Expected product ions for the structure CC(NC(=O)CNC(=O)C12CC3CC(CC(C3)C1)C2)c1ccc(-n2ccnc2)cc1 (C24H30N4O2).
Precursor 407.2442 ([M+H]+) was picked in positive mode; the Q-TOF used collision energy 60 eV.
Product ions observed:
tall, over 30% | 135.117 [C10H15+]; 171.092 [C11H11N2+]
medium, 5 to 30% | 77.039 [C6H5+]; 79.054 [C6H7+]; 91.054 [C7H7+]; 93.070 [C7H9+]; 107.086 [C8H11+]; 117.070; 144.069 [C9H8N2+]; 144.082 [C10H10N+]; 156.069 [C10H8N2+]; 188.119 [C11H14N3+]; 214.097 [C12H12N3O+]
short, up to 5% | 81.070 [C6H9+]; 127.055; 130.065 [C9H8N+]; 143.073 [C10H9N+]; 169.077 [C11H9N2+]; 198.103 [C12H12N3+]
